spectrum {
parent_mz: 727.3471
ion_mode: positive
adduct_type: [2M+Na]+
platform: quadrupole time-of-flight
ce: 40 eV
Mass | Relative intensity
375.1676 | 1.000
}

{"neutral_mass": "352.1787", "formula": "C21H24N2O3"}
